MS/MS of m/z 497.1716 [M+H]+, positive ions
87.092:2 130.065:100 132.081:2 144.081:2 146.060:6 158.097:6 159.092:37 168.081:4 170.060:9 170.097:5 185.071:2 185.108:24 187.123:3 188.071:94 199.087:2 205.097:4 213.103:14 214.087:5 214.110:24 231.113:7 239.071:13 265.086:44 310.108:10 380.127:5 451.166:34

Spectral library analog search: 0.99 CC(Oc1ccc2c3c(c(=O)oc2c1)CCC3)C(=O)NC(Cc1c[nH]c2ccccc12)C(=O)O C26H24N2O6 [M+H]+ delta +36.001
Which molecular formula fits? C29H24N2O6
Parent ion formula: C29H25N2O6+
Class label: Phenylpropanoids and polyketides / Neoflavonoids
Annotated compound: EiM07-19711
Output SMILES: CC(Oc1ccc2c(-c3ccccc3)cc(=O)oc2c1)C(=O)NC(Cc1c[nH]c2ccccc12)C(=O)O
Which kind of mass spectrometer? Orbitrap ID-X
Which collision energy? 30% (normalized)
